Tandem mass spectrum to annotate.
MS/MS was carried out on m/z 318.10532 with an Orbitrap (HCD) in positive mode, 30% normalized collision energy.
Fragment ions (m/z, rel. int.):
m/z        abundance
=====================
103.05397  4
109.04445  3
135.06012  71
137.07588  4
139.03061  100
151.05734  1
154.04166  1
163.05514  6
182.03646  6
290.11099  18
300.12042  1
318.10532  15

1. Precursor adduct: [M+H]+
2. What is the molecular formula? C18H17ClFNO
3. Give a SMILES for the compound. O=C(NCCc1ccc(Cl)cc1)C1(c2ccc(F)cc2)CC1
